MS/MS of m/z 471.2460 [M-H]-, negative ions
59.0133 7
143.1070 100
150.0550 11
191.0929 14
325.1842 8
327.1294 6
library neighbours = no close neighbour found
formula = C21H36N4O8
smiles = CCCCCCCC(=O)OCC(O)C(OC)C1OC(C(=O)O)=CC(N=C(N)N)C1NC(C)=O
name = Laninamivir octanoate
instrument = Orbitrap ID-X
collision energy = NCE 30
